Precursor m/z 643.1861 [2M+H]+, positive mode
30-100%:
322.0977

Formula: C13H15N5O3S
Smiles: CC1(NC(=O)c2cccc(-n3cnnn3)c2)CCS(=O)(=O)C1
Instrument: Bruker timsTOF Pro 2
Collision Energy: 20 eV
Ccs: 237.9
